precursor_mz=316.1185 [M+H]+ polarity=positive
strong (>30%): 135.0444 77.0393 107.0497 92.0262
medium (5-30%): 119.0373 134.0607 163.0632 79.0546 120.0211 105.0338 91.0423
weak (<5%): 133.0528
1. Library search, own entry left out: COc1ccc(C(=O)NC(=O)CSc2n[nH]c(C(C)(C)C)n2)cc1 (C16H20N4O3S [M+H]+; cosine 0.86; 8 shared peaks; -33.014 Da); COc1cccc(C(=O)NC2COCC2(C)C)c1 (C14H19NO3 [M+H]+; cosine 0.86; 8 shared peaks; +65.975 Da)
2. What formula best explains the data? C17H17NO5
3. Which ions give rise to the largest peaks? 135.0444 C8H7O2+, 119.0373 C7H5NO+, 107.0497 C7H7O+, 92.0262 C6H4O+, 77.0393 C6H5+
4. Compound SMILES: COc1ccccc1C(=O)NCCOc1ccc2c(c1)OCO2
5. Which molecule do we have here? N-[2-(1,3-dioxaindan-5-yloxy)ethyl]-2-methoxybenzamide
6. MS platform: Bruker timsTOF Pro 2
7. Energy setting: 60 eV
8. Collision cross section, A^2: 174.8
